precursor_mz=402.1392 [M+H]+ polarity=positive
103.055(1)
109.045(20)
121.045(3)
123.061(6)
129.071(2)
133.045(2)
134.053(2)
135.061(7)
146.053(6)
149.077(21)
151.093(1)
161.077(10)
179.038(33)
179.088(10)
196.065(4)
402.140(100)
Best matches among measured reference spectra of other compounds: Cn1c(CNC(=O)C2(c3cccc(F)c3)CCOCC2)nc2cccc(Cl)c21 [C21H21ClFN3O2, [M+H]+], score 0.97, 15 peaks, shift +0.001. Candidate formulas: C13H23Cl2F2N7O (+2.5 ppm), C21H21ClFN3O2 (+3.2 ppm), C12H22F6N3O3P (+4.1 ppm), C23H20N3O2P (+6.5 ppm); 138 CHNOPSFCl formulas within 10 ppm. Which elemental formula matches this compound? C21H21ClFN3O2. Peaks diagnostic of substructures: 109.045 = fluorobenzyl. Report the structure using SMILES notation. Cn1c(CNC(=O)C2(c3cccc(F)c3)CCOCC2)nc2cc(Cl)ccc21. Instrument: Bruker timsTOF Pro 2. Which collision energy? 20/40/60 eV combined. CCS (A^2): 194.9.
